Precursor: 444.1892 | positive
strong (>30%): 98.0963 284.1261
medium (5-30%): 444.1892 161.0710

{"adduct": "[M+H]+", "formula": "C24H24F3N3O2", "fragments": "284.1261 C15H17F3NO+, 161.0710 C9H9N2O+, 98.0963 C6H12N+", "smiles": "Cc1nc2ccccc2c(=O)n1CC1CCN(C(=O)Cc2cccc(C(F)(F)F)c2)CC1", "instrument": "Orbitrap ID-X", "collision_energy": "NCE 30"}
